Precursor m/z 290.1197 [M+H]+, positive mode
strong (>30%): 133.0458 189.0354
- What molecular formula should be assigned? C16H16FNO3
- Give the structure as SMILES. C1COC(C)CN1C(=O)c1ccc(-c2ccc(F)cc2)o1
- Assigned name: 4-[5-(4-fluorophenyl)furan-2-carbonyl]-2-methylmorpholine
- Instrument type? Bruker timsTOF Pro 2
- Energy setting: 40 eV
- CCS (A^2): 166.7
